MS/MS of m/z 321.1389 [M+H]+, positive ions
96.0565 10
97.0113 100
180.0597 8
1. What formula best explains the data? C15H20N4O2S
2. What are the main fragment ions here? 180.0597 C8H10N3S+; 97.0113 C5H5S+; 96.0565 C4H6N3+
3. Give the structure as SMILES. CCC(C)C(=O)NCC(=O)Nc1ccnn1Cc1ccsc1
4. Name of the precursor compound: 2-methyl-N-[({1-[(thiophen-3-yl)methyl]-1H-pyrazol-5-yl}carbamoyl)methyl]butanamide
5. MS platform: Bruker timsTOF Pro 2
6. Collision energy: 40 eV
7. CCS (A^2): 177.2
